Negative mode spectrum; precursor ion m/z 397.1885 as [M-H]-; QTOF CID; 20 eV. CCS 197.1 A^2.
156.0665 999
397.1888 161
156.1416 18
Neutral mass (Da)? 398.1954
Give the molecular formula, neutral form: C21H26N4O4
Which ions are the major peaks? 156.0665 C7H10NO3-
What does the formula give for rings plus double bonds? 11
Structural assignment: CC(C)c1nn(-c2ccccc2)cc1CNC(=O)N1CC2COCC2(C(=O)O)C1
